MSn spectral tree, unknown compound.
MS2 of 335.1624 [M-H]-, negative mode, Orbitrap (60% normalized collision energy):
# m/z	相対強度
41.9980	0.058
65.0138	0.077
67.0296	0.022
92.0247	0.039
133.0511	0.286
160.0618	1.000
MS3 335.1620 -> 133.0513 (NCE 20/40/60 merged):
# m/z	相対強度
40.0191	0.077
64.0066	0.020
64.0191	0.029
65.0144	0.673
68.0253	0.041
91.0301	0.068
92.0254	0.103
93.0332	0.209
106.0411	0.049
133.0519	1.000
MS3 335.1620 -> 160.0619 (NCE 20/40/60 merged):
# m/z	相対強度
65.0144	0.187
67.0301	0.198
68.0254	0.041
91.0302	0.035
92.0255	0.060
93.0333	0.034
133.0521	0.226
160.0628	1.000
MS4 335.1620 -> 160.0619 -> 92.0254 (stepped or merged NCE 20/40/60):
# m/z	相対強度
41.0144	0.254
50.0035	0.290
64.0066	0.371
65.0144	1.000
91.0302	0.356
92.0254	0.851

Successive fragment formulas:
C18H19N6O- -(C12H14N2O)-> C6H5N4-
C18H19N6O- -(C11H13NO)-> C7H6N5- -(C3H4N2)-> C4H2N3-
1. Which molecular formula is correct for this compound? C18H20N6O
2. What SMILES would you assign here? CCc1ccc(C(=O)NCCNc2cc(-n3cccn3)ncn2)cc1
